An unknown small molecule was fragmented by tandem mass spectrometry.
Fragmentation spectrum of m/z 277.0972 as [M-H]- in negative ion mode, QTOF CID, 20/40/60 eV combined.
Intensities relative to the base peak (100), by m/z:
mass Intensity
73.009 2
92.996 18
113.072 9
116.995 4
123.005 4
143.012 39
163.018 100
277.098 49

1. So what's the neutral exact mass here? 278.1042
2. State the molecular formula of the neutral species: C12H14F4N2O
3. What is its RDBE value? 5
4. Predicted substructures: amide, primary amine, benzene ring, trifluoromethyl, aryl fluoride
5. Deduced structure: CC(CN)N(C)C(=O)c1cc(F)cc(C(F)(F)F)c1
